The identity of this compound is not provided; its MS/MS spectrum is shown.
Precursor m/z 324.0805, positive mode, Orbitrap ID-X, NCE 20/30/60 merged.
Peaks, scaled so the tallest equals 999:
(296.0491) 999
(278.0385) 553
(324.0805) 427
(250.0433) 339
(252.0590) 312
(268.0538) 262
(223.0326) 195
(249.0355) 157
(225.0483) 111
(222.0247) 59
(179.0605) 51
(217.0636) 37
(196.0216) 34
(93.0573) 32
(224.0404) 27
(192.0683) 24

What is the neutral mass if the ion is [M+H]+? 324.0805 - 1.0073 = 323.0732 Da.
Tolerance 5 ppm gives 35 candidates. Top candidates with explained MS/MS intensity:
C10H18F4NO2PS +0.1 ppm, 99%
C8H15FN7O2PS +0.8 ppm, 98%
C11H12F3N3O5 +1.0 ppm, 98%
C17H13N3O2S +1.2 ppm, 100%
C9H14F5N3O2S +1.7 ppm, 100%
Coverage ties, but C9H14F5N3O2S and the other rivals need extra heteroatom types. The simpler C17H13N3O2S is right (+1.2 ppm; RDBE 13).
Fragment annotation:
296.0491 C15H10N3O2S+, loss of ethylene (C2H4)
278.0385 C15H8N3OS+, loss of ethanol (C2H6O)
268.0538 C14H10N3OS+, loss of C3H4O
252.0590 C14H10N3S+, loss of C3H4O2
250.0433 C14H8N3S+, loss of C3H6O2
225.0483 C13H9N2S+, loss of C4H5NO2
223.0326 C13H7N2S+, loss of C4H7NO2
222.0247 C13H6N2S+, loss of C4H8NO2
93.0573 C6H7N+, loss of C11H7N2O2S
Substructure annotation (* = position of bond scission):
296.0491 *OC(=O)c1sc2nccc3c2c1N=CN3c1ccccc1
278.0385 *C(=O)c1sc2nccc3c2c1N=CN3c1ccccc1
252.0590 *c1sc2nccc3c2c1N=CN3c1ccccc1
250.0433 *c1sc2nccc3c2c1N=CN3c1ccccc1
Solution: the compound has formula C17H13N3O2S and SMILES CCOC(=O)c1sc2nccc3c2c1N=CN3c1ccccc1.
